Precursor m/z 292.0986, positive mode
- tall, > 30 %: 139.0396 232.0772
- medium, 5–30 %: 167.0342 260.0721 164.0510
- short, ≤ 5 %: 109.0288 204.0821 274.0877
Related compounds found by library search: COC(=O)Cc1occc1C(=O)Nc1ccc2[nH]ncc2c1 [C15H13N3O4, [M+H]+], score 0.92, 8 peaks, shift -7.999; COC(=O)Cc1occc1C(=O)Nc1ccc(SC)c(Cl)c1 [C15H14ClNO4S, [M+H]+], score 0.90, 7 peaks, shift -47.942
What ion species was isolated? [M+H]+
Formula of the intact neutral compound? C15H14FNO4
Which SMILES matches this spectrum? COC(=O)Cc1occc1C(=O)Nc1ccc(C)c(F)c1
Instrument: Bruker timsTOF Pro 2
CE: 20 eV
Collision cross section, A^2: 165.8
